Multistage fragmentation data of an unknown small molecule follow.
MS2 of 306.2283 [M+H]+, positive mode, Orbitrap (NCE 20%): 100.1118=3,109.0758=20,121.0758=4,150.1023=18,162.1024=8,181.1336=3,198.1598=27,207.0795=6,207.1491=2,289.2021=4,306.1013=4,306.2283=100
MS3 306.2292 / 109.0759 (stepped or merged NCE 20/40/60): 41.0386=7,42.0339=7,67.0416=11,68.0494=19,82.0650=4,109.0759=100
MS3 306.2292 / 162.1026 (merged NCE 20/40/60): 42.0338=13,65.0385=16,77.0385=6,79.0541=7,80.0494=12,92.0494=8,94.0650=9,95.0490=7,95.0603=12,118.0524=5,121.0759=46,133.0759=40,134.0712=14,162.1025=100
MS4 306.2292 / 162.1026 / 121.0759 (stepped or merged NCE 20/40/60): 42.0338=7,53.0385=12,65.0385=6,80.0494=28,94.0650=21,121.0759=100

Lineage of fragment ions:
C16H28N5O+, minus C10H19N3O gives C6H9N2+
C16H28N5O+, minus C7H16N2O gives C9H12N3+, minus C2H3N gives C7H9N2+
FORMULA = C16H27N5O
SMILES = Cn1cncc1C1CN(CC(=O)N2CCCCCC2)CC1N
